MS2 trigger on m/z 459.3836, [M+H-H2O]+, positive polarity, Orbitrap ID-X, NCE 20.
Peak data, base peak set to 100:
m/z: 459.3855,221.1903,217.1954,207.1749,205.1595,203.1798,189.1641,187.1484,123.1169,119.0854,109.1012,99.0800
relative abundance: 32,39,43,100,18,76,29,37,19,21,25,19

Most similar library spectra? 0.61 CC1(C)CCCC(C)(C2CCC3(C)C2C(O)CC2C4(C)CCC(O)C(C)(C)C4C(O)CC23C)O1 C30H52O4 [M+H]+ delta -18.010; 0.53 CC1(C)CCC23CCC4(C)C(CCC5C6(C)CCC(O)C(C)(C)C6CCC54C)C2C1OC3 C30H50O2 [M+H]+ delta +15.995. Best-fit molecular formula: C30H52O4. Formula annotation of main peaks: 221.1903 C15H25O+, 217.1954 C16H25+, 207.1749 C14H23O+, 203.1798 C15H23+, 187.1484 C14H19+. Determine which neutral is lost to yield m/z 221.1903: C15H26O2. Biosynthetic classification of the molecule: Terpenoids; Triterpenoids. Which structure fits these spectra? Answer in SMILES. CC(C)=CCCC(C)(O)C1CCC2(C)C1C(O)CC1C3(C)CCC(O)C(C)(C)C3C(O)CC12C. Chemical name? Protopanaxatriol. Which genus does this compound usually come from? Panax.
